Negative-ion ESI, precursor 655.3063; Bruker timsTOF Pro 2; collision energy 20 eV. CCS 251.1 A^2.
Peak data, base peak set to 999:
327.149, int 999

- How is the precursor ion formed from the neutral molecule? [2M-H]-
- Molecular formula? C14H24N4O3S
- Calc. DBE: 5
